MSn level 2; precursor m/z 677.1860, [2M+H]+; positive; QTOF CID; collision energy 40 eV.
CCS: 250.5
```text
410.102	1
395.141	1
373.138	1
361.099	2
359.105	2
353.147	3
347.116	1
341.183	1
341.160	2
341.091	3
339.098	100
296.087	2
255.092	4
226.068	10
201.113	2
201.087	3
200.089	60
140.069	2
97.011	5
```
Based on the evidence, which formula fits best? C16H16F2N2O2S
Which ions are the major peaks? 97.011 C5H5S+
Identify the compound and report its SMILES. O=C(NCc1ccsc1)N1CCOC(c2ccc(F)c(F)c2)C1
Which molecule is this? 2-(3,4-difluorophenyl)-N-[(thiophen-3-yl)methyl]morpholine-4-carboxamide
